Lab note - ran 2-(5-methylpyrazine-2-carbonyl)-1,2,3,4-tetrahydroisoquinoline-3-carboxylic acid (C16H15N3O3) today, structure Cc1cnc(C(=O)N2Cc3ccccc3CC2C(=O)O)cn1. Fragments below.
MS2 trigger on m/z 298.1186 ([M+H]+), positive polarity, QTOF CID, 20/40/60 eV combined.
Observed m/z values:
298.119 5
252.114 100
132.082 14
130.066 20
121.040 12
105.071 7
93.045 38
CCS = 166.1
